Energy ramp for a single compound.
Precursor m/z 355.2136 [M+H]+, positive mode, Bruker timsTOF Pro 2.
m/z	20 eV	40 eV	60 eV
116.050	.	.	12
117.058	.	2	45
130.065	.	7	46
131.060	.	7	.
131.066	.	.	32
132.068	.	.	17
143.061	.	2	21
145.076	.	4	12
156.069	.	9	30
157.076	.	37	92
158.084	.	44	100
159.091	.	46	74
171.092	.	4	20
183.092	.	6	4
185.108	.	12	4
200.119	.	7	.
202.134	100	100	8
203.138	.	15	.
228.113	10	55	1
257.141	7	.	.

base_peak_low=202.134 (C12H16N3+); base_peak_high=158.084 (C10H10N2+)
Determine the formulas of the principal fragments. 228.113 C13H14N3O+, 202.134 C12H16N3+, 185.108 C12H13N2+, 171.092 C11H11N2+, 159.091 C10H11N2+, 158.084 C10H10N2+, 157.076 C10H9N2+, 156.069 C10H8N2+. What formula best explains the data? C20H26N4O2. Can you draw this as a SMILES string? C=CC1OCCC1CNC(=O)N1CCN(c2cccc3[nH]ccc23)CC1.
